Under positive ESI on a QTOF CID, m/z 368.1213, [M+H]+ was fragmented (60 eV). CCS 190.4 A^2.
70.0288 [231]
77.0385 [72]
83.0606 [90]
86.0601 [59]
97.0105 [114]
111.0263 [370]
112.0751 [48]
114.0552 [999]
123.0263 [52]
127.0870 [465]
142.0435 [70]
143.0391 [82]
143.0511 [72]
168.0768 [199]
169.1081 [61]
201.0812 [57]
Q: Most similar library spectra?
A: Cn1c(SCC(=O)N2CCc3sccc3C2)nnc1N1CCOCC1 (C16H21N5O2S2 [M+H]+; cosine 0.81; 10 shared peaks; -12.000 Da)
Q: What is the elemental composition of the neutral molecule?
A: C15H21N5O2S2
Q: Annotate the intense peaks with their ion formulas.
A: 111.0263 C6H7S+; 97.0105 C5H5S+; 70.0288 C3H4NO+
Q: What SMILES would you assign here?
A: Cn1c(SCC(=O)NCCc2cccs2)nnc1N1CCOCC1
